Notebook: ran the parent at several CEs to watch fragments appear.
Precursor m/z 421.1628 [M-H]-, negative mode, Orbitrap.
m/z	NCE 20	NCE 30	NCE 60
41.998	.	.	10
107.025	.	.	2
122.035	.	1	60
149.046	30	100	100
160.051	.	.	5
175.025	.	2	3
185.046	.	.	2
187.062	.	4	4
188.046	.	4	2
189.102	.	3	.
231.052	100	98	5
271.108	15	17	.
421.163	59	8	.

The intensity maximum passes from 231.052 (C10H7N4O3-) at low energy to 149.046 (C6H5N4O-) at high energy.
formula: C21H22N6O4
smiles: Cc1ccc(N2CCN(C(=O)CCC(=O)Nc3ccc4[nH]c(=O)[nH]c4n3)CC2=O)cc1
